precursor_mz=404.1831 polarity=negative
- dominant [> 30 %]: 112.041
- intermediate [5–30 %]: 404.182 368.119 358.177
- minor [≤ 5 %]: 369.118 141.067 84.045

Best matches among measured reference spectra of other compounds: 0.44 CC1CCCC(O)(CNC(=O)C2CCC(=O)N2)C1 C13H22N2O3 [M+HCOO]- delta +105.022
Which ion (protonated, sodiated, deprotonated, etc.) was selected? [M+HCOO]-
Determine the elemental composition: C19H25N3O4
Which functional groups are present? amide, lactam, benzene ring
Suggested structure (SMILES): CNC(=O)C1CC(=O)N(C2CN(C(=O)COc3ccc(C)cc3C)C2)C1
Instrument: Bruker timsTOF Pro 2
Which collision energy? 20 eV
Collision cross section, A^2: 200.9
